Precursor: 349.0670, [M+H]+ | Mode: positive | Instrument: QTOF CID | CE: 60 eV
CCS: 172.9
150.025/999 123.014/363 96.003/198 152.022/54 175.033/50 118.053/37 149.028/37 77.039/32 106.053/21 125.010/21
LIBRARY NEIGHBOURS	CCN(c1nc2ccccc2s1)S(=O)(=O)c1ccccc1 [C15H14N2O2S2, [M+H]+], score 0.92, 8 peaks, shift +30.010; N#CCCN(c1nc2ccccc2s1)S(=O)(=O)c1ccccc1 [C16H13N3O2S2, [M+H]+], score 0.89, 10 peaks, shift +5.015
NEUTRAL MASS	348.0602
FORMULA	C16H16N2O3S2
FRAGMENTS	150.025 C7H6N2S+; 123.014 C6H5NS+; 96.003 C5H4S+
SMILES	COCCN(c1nc2ccccc2s1)S(=O)(=O)c1ccccc1
NAME	N-(1,3-benzothiazol-2-yl)-N-(2-methoxyethyl)benzenesulfonamide
